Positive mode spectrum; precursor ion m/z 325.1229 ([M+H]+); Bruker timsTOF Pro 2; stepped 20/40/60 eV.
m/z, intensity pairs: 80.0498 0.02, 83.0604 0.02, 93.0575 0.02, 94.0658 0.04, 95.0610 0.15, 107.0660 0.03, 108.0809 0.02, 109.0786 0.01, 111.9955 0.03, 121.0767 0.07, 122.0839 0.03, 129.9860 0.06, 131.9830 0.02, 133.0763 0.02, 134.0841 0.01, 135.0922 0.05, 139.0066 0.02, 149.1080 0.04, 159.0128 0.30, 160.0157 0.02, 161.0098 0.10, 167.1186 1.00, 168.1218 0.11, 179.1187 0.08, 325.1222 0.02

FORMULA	C15H18ClFN4O
SMILES	Cn1cc(C2OCCCC2CNc2ncc(Cl)cc2F)cn1
